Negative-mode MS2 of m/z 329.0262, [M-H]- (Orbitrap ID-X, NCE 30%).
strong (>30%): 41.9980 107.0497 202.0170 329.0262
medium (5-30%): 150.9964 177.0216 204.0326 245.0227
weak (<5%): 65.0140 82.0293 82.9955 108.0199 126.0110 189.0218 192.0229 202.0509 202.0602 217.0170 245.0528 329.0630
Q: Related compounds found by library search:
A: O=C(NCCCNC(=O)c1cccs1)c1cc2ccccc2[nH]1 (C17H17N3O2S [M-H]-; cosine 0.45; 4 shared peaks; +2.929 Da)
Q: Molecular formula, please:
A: C15H11ClN4OS
Q: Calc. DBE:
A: 12
